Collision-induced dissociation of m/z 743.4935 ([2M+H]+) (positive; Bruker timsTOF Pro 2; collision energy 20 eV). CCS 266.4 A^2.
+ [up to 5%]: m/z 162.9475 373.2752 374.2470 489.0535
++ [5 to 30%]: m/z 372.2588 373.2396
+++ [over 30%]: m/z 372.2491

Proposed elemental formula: C19H29N7O.
